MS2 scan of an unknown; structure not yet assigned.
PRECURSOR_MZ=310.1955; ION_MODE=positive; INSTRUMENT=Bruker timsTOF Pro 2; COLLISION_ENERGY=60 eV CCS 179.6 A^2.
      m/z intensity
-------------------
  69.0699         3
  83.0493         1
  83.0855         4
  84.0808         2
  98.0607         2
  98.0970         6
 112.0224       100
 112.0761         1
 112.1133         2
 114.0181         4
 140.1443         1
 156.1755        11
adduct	[M+H]+
formula	C16H27N3OS
smiles	CC(C)CC1(C)CCN(C(=O)NC(C)c2nccs2)CC1
name	4-methyl-4-(2-methylpropyl)-N-[1-(1,3-thiazol-2-yl)ethyl]piperidine-1-carboxamide
